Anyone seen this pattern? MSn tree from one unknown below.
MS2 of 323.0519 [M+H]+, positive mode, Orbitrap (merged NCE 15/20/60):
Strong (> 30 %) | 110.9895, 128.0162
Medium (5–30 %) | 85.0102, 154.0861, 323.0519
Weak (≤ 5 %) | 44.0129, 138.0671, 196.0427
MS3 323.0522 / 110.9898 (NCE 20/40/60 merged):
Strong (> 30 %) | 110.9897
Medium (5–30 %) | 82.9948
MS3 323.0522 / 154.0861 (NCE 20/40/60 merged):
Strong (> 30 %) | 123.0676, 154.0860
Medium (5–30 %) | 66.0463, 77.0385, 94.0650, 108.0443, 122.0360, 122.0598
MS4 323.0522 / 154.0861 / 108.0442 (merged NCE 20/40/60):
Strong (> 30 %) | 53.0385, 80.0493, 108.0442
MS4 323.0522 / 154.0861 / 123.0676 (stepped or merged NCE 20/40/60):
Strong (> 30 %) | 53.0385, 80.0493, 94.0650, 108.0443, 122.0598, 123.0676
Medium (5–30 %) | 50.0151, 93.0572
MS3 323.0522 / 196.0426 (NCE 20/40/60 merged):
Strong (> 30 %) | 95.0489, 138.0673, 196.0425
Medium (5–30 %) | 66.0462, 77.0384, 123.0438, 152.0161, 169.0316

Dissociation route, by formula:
C14H15N2O3S2+, minus C9H12N2O2S gives C5H3OS+
C14H15N2O3S2+, minus C6H3NOS2 gives C8H12NO2+, minus C2H6O gives C6H6NO+
C14H15N2O3S2+, minus C6H3NOS2 gives C8H12NO2+, minus CH3O gives C7H9NO+
C14H15N2O3S2+, minus C5H5NOS gives C9H10NO2S+
Formula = C14H14N2O3S2
Smiles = COc1ccc(NC(=S)NC(=O)c2cccs2)cc1OC
